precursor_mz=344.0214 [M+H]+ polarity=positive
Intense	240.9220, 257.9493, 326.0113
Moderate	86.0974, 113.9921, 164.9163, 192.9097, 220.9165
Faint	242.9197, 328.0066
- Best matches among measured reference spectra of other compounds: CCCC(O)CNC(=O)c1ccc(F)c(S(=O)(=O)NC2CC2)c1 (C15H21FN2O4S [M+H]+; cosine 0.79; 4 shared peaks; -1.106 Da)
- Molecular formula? C10H13BrF3N3O2
- Groups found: amide, alcohol, pyrazole, trifluoromethyl, aryl bromide
- Connectivity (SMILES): [nH]1nc(C(=O)NC(C)C(O)CC)c(Br)c1C(F)(F)F
- MS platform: Bruker timsTOF Pro 2
- CE: 20/40/60 eV combined
- CCS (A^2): 160.8
